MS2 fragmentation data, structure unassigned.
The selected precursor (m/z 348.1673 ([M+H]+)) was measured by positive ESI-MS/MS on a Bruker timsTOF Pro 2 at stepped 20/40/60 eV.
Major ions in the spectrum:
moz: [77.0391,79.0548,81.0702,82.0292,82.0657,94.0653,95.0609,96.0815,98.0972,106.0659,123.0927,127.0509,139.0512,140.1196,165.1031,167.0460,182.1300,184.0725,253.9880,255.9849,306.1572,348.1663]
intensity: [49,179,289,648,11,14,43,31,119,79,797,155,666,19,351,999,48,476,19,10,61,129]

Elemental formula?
C16H21N5O4
Which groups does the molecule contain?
amide; pyrimidine
Top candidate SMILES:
Cc1nc(C2(NC(=O)Cn3ccc(=O)n(C)c3=O)CCCCC2)no1
